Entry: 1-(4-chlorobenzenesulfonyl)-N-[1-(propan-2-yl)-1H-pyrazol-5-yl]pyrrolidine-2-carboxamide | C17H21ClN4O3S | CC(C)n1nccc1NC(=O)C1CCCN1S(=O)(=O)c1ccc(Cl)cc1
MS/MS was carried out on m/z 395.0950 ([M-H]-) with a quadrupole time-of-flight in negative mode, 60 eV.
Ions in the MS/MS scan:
mz,intensity,formula
189.974,8,C6H5ClNO2S-
174.963,27,C6H4ClO2S-
126.996,6,
126.011,3,
124.089,2,C6H10N3-
111.001,100,C6H4Cl-
82.041,23,C3H4N3-
